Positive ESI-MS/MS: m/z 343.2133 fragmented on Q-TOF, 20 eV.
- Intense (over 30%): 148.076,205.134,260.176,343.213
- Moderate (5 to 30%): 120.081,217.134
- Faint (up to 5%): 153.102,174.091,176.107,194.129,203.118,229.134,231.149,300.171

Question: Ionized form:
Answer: [M+H]+
Question: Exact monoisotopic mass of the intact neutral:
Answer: 342.2056
Question: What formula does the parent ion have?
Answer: C19H27N4O2+
Question: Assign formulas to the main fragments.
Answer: 260.176 C15H22N3O+, 217.134 C13H17N2O+, 205.134 C12H17N2O+, 148.076 C9H10NO+, 120.081 C8H10N+
Question: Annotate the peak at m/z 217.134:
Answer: C13H17N2O+
Question: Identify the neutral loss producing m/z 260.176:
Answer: C4H5NO
Question: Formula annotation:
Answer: C19H26N4O2
Question: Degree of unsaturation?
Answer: 9
Question: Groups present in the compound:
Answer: amide; tertiary amine; aniline nitrogen; benzene ring
Question: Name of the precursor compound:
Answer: N,N-dimethyl-3-{4-[(5-methyl-1,2-oxazol-3-yl)methyl]-1,4-diazepane-1-carbonyl}aniline
Question: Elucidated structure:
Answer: C1CN(C(=O)c2cccc(N(C)C)c2)CCCN1Cc1cc(C)on1
